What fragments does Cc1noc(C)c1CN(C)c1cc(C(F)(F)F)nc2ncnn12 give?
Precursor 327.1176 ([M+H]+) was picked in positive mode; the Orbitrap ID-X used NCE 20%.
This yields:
```
	68.0494:6%
	110.0599:37%
	218.0649:100%
	222.0328:2%
	295.0901:17%
	327.1164:29%
```
